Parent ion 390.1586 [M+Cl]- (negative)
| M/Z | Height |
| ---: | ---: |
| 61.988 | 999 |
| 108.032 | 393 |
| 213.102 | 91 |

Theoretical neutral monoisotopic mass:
355.1896
Write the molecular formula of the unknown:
C20H25N3O3
Which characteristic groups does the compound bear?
urea, benzene ring, pyridine
Any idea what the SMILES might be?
Cc1cccc(Oc2ccc(NC(=O)NC3(C)CCOCC3)cn2)c1C
MS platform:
Orbitrap ID-X
Which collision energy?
NCE 60
